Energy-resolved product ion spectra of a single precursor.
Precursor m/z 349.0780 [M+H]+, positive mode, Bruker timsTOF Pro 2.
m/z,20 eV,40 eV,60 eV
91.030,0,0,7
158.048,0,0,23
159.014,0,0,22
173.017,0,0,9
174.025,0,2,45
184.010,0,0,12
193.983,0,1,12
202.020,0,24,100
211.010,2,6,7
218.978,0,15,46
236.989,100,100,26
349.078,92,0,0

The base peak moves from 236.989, C10H6ClN2OS+, at the lowest energy to 202.020, C10H6N2OS+, at the highest.
{"fragments": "236.989 C10H6ClN2OS+; 218.978 C10H4ClN2S+; 202.020 C10H6N2OS+; 193.983 C9H5ClNS+; 184.010 C10H4N2S+; 174.025 C9H6N2S+; 159.014 C9H5NS+; 158.048 C9H6N2O+", "formula": "C17H17ClN2O2S", "smiles": "O=C(Nc1cccnc1-c1ccc(Cl)s1)C1CCOC1C1CC1", "name": "rac-(2R,3S)-N-[2-(5-chlorothiophen-2-yl)pyridin-3-yl]-2-cyclopropyloxolane-3-carboxamide"}
